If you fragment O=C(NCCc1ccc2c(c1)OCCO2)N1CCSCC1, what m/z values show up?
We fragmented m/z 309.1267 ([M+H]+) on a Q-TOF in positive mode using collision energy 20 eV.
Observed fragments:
104.054:100[C4H10NS+] 130.033:5[C5H8NOS+] 163.076:6[C10H11O2+] 206.081:4[C11H12NO3+] 309.127:8[C15H21N2O3S+]
CCS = 168.7
